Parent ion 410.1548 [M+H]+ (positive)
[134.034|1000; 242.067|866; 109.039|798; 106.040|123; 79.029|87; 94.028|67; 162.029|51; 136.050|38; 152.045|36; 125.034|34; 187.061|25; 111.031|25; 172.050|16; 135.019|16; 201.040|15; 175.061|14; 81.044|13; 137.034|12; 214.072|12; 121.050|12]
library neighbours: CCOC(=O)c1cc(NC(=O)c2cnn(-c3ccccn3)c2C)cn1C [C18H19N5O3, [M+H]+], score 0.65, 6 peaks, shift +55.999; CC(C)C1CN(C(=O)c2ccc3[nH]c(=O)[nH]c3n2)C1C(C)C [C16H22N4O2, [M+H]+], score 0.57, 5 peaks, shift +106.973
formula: C17H18F3N7O2
fragments: 242.067 C11H8N5O2+; 136.050 C6H6N3O+; 134.034 C6H4N3O+; 109.039 C5H5N2O+; 106.040 C5H4N3+; 94.028 C5H4NO+; 79.029 C4H3N2+
smiles: Cc1c(C(=O)N2CCN(CC(F)(F)F)CC2)cnn1-c1nn2cccc2c(=O)[nH]1
instrument: Orbitrap ID-X
collision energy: NCE 60%
